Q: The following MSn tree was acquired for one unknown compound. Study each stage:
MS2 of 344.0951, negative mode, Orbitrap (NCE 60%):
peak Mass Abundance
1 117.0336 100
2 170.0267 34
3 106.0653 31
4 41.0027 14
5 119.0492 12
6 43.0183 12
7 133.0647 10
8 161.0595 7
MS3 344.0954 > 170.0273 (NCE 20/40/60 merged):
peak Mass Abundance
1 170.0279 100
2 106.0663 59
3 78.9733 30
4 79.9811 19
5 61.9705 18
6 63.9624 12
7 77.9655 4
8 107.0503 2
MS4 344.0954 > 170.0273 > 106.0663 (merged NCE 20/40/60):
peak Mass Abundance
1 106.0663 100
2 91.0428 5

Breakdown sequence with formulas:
C18H18NO4S- -(C11H10O2)-> C7H8NO2S-
{"adduct": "[M-H]-", "formula": "C18H19NO4S", "smiles": "Cc1cccc(S(=O)(=O)NCCC(O)c2cc3ccccc3o2)c1"}
